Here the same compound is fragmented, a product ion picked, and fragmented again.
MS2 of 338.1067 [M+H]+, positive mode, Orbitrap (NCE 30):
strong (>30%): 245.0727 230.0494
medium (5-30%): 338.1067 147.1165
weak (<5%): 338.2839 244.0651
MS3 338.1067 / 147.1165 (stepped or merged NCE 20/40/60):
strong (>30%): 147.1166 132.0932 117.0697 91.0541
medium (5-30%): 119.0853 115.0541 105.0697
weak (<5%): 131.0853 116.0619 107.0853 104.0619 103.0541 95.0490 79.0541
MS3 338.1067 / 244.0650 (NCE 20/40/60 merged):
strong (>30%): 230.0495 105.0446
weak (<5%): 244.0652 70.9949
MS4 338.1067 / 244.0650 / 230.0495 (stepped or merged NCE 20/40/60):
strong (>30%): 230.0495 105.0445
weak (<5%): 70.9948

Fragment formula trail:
C17H16N5OS+, minus C6H6O gives C11H10N5S+, minus CH2 gives C10H8N5S+
From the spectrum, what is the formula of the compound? C17H15N5OS
Annotated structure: CCC(Oc1ccccc1)c1nn2c(-c3cccnc3)nnc2s1
